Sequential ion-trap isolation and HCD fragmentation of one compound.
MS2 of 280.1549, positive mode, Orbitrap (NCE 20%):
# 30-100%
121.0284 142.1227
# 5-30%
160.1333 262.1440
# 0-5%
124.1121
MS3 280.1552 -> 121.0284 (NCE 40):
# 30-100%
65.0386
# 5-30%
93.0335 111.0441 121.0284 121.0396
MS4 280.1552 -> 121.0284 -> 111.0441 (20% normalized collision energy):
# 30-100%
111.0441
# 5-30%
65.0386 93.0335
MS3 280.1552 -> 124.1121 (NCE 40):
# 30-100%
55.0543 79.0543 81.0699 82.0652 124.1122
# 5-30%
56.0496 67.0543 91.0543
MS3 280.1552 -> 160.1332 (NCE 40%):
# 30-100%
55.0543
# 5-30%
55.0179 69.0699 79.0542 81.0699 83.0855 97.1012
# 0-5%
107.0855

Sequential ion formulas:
C15H22NO4+ -(C8H17NO2)-> C7H5O2+
C15H22NO4+ -(C7H8O4)-> C8H14N+
C15H22NO4+ -(C7H4O2)-> C8H18NO2+
1. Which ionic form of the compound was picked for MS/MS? [M+H]+
2. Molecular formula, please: C15H21NO4
3. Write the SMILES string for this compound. C(CCCCCCC(=O)O)NC(=O)c1ccccc1O
4. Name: Salcaprozic acid
